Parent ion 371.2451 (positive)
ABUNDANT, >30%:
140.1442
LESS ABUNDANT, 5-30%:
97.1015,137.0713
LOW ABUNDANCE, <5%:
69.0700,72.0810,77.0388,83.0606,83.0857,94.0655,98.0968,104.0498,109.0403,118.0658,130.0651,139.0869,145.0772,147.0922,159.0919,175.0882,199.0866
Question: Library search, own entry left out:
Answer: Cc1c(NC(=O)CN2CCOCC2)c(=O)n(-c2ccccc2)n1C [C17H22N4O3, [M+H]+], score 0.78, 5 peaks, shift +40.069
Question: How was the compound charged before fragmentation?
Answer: [M+H]+
Question: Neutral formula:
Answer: C21H30N4O2
Question: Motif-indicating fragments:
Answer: 77.0388 = phenyl
Question: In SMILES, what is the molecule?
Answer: Cc1c(NC(=O)C(C)N2CC(C)CC(C)C2)c(=O)n(-c2ccccc2)n1C
Question: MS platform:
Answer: Bruker timsTOF Pro 2
Question: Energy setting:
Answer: 60 eV
Question: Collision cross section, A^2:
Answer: 189.6
